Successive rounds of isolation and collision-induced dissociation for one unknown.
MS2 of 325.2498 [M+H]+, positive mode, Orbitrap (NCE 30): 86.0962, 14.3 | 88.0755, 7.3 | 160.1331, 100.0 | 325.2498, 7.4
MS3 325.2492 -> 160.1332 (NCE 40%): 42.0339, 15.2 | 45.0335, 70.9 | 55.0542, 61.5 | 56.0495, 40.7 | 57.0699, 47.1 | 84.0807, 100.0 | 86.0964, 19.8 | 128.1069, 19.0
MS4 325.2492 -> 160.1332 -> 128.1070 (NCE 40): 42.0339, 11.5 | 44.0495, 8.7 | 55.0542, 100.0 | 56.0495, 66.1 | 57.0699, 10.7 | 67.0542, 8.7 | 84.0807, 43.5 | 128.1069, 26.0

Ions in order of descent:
C18H33N2O3+ -(C10H15NO)-> C8H18NO2+ -(CH4O)-> C7H14NO+
Q: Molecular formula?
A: C18H32N2O3
Q: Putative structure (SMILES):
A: COCC1CN(C(=O)NCC2(C3CCC3)CCC2)CC(C)(C)O1
